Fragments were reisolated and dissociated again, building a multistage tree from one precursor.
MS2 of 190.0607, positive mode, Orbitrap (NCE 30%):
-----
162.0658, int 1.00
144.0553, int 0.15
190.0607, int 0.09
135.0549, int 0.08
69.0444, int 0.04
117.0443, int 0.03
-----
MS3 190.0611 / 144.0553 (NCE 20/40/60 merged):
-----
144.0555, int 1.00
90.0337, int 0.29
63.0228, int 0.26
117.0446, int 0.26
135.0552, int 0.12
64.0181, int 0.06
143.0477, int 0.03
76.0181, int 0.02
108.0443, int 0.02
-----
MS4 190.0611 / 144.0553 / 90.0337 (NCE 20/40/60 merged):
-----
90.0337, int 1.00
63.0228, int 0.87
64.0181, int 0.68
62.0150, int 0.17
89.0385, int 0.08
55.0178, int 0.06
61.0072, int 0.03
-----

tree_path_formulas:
C9H8N3O2+, minus CH2O2 gives C8H6N3+, minus C2H2N2 gives C6H4N+
Q: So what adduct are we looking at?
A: [M+H]+
Q: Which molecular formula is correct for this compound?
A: C9H7N3O2
Q: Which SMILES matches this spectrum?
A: O=C(O)c1cccc(-n2cccn2)n1
